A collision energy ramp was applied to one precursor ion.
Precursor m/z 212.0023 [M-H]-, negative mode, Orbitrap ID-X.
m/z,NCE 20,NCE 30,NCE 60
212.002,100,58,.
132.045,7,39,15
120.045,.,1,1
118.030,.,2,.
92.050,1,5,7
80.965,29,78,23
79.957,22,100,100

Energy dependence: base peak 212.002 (C8H6NO4S-) at low CE -> 79.957 (O3S-) at high CE.
- From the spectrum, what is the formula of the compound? C8H7NO4S
- Ontology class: Organic acids and derivatives / Organic sulfuric acids and derivatives
- Compound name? Indoxyl sulfate
- Putative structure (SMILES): O=S(=O)(O)Oc1c[nH]c2ccccc12
